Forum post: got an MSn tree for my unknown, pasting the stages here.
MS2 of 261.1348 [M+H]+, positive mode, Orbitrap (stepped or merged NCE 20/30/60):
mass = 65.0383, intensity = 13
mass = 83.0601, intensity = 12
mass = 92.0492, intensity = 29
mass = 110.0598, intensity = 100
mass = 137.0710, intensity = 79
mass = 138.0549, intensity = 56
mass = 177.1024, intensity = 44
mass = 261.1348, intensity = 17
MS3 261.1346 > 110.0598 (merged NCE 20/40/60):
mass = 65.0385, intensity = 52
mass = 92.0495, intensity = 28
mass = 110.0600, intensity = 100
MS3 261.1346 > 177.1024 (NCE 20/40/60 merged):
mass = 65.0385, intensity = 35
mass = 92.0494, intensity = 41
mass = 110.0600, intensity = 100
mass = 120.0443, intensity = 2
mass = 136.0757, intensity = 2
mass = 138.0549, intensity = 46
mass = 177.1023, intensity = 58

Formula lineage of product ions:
C13H17N4O2+ -(C7H9N3O)-> C6H8NO+
C13H17N4O2+ -(C3H4N2O)-> C10H13N2O+
Question: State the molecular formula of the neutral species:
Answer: C13H16N4O2
Question: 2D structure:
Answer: Cc1cccc(C(=O)NC(C)(C)c2noc(C)n2)n1
Question: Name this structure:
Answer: 6-methyl-N-[2-(5-methyl-1,2,4-oxadiazol-3-yl)propan-2-yl]pyridine-2-carboxamide
